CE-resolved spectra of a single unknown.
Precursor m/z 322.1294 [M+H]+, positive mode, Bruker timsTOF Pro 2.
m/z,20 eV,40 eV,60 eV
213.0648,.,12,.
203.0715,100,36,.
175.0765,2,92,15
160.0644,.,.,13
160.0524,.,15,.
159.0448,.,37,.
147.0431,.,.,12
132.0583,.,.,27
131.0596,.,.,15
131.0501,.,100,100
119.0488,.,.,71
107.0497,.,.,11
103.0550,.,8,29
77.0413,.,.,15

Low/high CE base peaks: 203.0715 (C12H11O3+) / 131.0501 (C9H7O+).
{"fragments": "203.0715 C12H11O3+; 175.0765 C11H11O2+; 160.0524 C10H8O2+; 159.0448 C10H7O2+; 147.0431 C9H7O2+; 132.0583 C9H8O+; 131.0596 C5H9NO3+; 131.0501 C9H7O+", "formula": "C16H19NO6", "smiles": "CC(O)(CNC(=O)C1CC1c1ccc2c(c1)OCCO2)C(=O)O"}
